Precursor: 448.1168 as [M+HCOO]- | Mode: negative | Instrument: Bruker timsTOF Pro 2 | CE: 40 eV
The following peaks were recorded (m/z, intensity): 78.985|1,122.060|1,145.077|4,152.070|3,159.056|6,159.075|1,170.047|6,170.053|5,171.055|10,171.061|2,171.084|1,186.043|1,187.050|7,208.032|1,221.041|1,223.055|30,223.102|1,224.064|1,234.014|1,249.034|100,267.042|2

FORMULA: C19H21N3O5S
NAME: 1-[3-(furan-2-yl)morpholin-4-yl]-2-[2-(methanesulfonylmethyl)-1H-1,3-benzodiazol-1-yl]ethan-1-one
SMILES: CS(=O)(=O)Cc1nc2ccccc2n1CC(=O)N1CCOCC1c1ccco1
